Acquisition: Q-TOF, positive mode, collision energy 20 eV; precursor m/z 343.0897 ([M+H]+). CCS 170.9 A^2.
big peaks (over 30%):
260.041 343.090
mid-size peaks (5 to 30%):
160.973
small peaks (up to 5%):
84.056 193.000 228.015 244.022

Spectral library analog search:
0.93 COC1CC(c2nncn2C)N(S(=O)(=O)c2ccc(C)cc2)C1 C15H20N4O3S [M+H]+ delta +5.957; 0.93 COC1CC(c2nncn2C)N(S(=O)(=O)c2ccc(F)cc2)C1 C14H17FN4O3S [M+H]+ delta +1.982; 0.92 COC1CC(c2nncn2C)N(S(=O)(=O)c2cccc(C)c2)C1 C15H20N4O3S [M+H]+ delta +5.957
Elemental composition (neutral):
C13H18N4O3S2
SMILES:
C1(OC)CC(c2nncn2C)N(S(=O)(=O)c2ccc(C)s2)C1
What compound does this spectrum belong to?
3-[(2S,4R)-4-methoxy-1-[(5-methylthiophen-2-yl)sulfonyl]pyrrolidin-2-yl]-4-methyl-4H-1,2,4-triazole
